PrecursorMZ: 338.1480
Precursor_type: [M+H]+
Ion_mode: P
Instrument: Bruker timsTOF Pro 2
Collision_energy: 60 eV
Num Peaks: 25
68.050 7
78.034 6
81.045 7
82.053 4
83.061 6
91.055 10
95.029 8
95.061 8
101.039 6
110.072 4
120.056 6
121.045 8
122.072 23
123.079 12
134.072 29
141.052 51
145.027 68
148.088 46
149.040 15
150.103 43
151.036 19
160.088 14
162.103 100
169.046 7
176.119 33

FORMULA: C17H18F3N3O
RDBE: 9
GROUPS: benzene ring; trifluoromethyl
SMILES: FC(F)(F)c1ccc(OCCn2nc(C3CC3)nc2C2CC2)cc1
